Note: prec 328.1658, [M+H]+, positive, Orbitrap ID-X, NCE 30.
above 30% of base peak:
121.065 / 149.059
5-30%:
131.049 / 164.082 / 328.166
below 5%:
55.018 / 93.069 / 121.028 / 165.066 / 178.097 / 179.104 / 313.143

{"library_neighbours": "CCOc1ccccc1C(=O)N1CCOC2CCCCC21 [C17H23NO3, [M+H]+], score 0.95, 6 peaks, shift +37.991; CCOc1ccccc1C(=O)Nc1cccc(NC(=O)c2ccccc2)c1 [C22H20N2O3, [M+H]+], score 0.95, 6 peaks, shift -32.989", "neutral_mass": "327.1583", "formula": "C18H21N3O3", "fragments": "164.082 C8H10N3O+; 149.059 C9H9O2+; 131.049 C9H7O+; 121.065 C8H9O+; 121.028 C7H5O2+", "smiles": "CCOc1ccccc1C(=O)N1CCN(C)c2nc(OC)ccc21"}
